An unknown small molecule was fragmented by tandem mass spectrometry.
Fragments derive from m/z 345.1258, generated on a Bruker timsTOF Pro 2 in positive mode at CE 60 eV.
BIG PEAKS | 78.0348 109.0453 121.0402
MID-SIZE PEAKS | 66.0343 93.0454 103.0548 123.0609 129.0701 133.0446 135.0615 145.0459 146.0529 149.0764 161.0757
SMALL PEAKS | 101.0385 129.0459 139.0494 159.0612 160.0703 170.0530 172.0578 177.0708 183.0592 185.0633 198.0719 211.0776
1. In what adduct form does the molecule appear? [M+H]+
2. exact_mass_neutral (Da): 344.1172
3. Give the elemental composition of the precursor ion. C18H18FN2O4+
4. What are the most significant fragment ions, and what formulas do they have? 161.0757 C11H10F+; 149.0764 C10H10F+; 146.0529 C10H7F+; 145.0459 C10H6F+; 135.0615 C9H8F+; 129.0701 C10H9+; 121.0402 C6H5N2O+; 109.0453 C7H6F+
5. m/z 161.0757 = C11H10F+
6. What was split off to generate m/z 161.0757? C7H8N2O4
7. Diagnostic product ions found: 109.0453 = fluorobenzyl
8. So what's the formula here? C18H17FN2O4
9. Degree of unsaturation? 11
10. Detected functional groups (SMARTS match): carboxylic acid, amide, benzene ring, pyridine, aryl fluoride
11. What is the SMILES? Fc1cccc(C2(NC(=O)c3ccnc(C(=O)O)c3)CCOCC2)c1
